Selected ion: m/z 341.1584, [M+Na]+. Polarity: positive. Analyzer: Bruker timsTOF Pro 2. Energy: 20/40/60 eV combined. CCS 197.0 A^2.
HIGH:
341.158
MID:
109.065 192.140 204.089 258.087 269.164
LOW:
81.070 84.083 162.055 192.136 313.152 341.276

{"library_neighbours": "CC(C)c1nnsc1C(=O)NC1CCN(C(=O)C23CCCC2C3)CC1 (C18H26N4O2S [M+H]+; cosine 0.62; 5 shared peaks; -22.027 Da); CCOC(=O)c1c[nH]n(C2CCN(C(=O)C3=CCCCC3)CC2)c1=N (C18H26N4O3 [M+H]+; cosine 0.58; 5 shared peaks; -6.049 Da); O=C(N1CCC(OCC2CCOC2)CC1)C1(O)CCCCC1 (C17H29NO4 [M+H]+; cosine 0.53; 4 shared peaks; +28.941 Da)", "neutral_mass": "318.1692", "formula": "C16H22N4O3", "fragments": "258.087 C13H12N3O3+; 192.140 C12H18NO+; 109.065 C7H9O+", "groups": "ester, methoxy, tertiary amine, piperidine, furan", "smiles": "CCc1ccc(CN2CCC(n3cc(C(=O)OC)nn3)CC2)o1"}
